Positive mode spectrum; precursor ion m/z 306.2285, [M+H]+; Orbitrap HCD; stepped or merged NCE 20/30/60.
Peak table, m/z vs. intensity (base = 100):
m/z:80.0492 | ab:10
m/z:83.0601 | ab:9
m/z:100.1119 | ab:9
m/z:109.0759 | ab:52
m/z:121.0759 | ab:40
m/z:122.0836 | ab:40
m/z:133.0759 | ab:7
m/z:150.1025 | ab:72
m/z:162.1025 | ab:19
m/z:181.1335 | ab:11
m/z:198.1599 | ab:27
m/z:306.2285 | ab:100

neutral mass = 305.2216
precursor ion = C16H28N5O+
fragments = 150.1025 C8H12N3+, 121.0759 C7H9N2+, 109.0759 C6H9N2+
formula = C16H27N5O
rdbe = 6
groups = amide, primary amine, tertiary amine, pyrrolidine, imidazole
smiles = c1ncc(C2CN(CC(=O)N3CCCCCC3)CC2N)n1C
